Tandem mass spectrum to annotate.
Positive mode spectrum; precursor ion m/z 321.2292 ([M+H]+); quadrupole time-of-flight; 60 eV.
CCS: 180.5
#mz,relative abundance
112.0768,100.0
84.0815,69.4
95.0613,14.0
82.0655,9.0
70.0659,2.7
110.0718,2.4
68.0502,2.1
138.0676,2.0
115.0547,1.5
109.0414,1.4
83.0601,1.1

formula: C17H28N4O2
smiles: CCc1c(NC(=O)C2CCCC(=O)N2C)cnn1C(CC)CC
